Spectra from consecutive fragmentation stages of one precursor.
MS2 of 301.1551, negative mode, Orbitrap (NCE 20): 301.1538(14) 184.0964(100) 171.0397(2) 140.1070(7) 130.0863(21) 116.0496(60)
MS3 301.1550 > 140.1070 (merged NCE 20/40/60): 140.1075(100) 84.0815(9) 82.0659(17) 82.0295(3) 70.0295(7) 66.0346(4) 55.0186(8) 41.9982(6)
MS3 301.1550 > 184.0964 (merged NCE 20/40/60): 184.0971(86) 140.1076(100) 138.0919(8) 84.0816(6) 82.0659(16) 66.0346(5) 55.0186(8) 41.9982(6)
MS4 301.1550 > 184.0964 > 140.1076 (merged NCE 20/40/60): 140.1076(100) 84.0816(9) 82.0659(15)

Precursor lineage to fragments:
C17H21N2O3- -(C9H7NO2)-> C8H14NO-
1. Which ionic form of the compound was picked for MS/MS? [M-H]-
2. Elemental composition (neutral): C17H22N2O3
3. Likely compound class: Amino acids, peptides, and analogues
4. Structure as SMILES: CC(C)CC(NC(=O)CCn1ccc2ccccc21)C(=O)O
